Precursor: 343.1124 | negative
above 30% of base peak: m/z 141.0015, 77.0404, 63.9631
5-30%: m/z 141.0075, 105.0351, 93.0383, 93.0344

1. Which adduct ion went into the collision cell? [M-H]-
2. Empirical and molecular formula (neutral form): C18H20N2O3S
3. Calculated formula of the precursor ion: C18H19N2O3S-
4. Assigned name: 2-({3-[(benzenesulfonyl)methyl]phenyl}amino)-N-cyclopropylacetamide
5. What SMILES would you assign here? O=C(CNc1cccc(CS(=O)(=O)c2ccccc2)c1)NC1CC1
6. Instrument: Bruker timsTOF Pro 2
7. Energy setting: 60 eV
8. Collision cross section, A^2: 177.8
